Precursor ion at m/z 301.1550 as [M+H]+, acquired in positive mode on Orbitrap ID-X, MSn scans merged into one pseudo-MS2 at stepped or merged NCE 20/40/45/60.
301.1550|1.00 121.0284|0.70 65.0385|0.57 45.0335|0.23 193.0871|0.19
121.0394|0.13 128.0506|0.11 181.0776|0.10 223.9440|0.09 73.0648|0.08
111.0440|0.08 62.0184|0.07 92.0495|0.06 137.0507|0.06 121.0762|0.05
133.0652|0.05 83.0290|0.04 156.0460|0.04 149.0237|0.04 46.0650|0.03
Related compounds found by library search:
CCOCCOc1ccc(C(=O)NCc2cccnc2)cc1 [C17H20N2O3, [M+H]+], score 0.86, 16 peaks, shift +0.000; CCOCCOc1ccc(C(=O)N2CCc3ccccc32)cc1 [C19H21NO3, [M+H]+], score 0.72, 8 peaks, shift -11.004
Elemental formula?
C17H20N2O3
Fragment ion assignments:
121.0394 C6H5N2O+; 121.0284 C7H5O2+; 45.0335 C2H5O+
Q: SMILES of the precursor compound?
c1ccc(C)c(C(CNC(=O)c2cc(C3CC3)on2)OC)c1
